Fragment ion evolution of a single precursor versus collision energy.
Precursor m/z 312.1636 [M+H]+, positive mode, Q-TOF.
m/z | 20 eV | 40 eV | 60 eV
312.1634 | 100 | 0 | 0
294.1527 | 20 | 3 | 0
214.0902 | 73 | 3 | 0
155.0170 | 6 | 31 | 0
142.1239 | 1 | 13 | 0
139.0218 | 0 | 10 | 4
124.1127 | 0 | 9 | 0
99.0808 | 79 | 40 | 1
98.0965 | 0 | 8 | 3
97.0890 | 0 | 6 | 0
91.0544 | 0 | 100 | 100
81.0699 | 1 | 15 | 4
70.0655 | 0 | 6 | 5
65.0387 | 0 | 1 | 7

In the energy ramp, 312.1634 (C16H26NO3S+) starts as the base peak and 91.0544 (C7H7+) ends as it.
Peak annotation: 294.1527 C16H24NO2S+, 214.0902 C10H16NO2S+, 155.0170 C7H7O2S+, 142.1239 C8H16NO+, 139.0218 C7H7OS+, 99.0808 C6H11O+, 91.0544 C7H7+, 81.0699 C6H9+. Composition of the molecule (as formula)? C16H25NO3S. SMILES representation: Cc1ccc(S(=O)(=O)CC(C)NCC2(C)CCCO2)cc1.
